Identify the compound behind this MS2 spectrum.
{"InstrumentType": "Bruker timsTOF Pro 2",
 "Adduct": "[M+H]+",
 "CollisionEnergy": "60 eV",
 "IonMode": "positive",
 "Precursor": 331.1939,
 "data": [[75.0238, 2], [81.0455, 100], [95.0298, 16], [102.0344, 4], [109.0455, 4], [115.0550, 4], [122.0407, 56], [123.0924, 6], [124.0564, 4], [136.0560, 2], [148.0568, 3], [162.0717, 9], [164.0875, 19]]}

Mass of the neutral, [M+H]+ basis: 331.1939 - 1.0073 = 330.1866 Da
Only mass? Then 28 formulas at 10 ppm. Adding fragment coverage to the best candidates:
C15H24F2N4O2 -0.3 ppm, 92%
C18H23FN4O +3.1 ppm, 100%
C11H20F2N10 +7.8 ppm, 100%
NOTE: C18H23FN4O and C11H20F2N10 tie on coverage -> reporting C18H23FN4O (+3.1 ppm, RDBE 9)
Sub-formulas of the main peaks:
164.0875 C10H11FN+, loss of C8H13N3O
162.0717 C10H9FN+, loss of C8H15N3O
148.0568 C9H7FN+, loss of C9H17N3O
124.0564 C7H7FN+, loss of C11H17N3O
122.0407 C7H5FN+, loss of C11H19N3O
109.0455 C7H6F+, loss of C11H18N4O; fluorobenzyl
102.0344 C7H4N+, loss of C11H20FN3O
95.0298 C6H4F+, loss of C12H20N4O
These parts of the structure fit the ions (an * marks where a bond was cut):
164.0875 *C1CCN(c2ccccc2F)C1
162.0717 *C1CCN(c2ccccc2F)C1
148.0568 *CCN(C*)c1ccccc1F
95.0298 *c1ccccc1F
The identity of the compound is CC(C)n1ccc(CNC(=O)C2CCN(c3ccccc3F)C2)n1, formula C18H23FN4O.
